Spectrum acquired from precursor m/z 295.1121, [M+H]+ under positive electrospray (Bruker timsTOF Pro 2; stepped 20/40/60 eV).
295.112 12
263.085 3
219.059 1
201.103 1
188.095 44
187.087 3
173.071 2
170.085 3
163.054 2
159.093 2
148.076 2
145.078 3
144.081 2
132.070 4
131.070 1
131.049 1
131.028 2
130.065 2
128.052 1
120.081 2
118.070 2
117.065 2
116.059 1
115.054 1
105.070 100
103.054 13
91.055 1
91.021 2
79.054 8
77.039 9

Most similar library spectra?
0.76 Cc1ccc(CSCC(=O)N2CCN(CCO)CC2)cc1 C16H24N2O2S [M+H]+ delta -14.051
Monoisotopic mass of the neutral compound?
294.1038
Formulas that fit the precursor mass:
C14H18N2O3S (+3.4 ppm), C7H18F3N4O3P (-6.9 ppm), C11H19F5OS (-9.7 ppm); 38 CHNOPSFCl formulas within 10 ppm
Which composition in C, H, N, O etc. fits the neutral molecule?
C14H18N2O3S
Diagnostic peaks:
77.039 = phenyl
Degree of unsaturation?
7
What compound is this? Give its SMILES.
COCCS(=O)Cc1noc(Cc2ccccc2C)n1
